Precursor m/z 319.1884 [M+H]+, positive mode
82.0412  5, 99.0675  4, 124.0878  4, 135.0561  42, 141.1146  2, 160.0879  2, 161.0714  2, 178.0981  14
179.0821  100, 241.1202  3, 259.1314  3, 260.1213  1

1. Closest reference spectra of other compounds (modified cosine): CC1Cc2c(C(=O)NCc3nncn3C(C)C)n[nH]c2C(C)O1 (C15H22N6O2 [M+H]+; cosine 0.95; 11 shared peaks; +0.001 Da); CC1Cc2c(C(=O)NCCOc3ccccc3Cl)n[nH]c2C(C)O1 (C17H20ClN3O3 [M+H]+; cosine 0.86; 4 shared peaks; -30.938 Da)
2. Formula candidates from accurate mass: C15H22N6O2 (+2.2 ppm), C9H24F2N6O4 (-5.0 ppm), C19H26O4 (-6.2 ppm), C17H31ClOS (+8.5 ppm); 26 CHNOPSFCl formulas within 10 ppm
3. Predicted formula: C15H22N6O2
4. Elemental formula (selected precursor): C15H23N6O2+
5. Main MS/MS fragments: 179.0821 C9H11N2O2+, 178.0981 C9H12N3O+, 135.0561 C7H7N2O+
6. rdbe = 8
7. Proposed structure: CC(C)n1ncnc1CNC(=O)c1n[nH]c2c1CC(C)OC2C
8. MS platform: Bruker timsTOF Pro 2
9. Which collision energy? 40 eV
10. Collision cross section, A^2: 182.8
